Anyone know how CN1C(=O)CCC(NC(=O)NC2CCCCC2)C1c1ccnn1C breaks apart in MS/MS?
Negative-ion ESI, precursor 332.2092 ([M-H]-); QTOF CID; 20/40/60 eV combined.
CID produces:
{"peakList": {"81.0455": 7, "82.0291": 6, "95.0612": 6, "123.0907": 3, "125.0727": 11, "141.1037": 100, "190.0976": 3, "207.1237": 6, "332.2110": 78}}
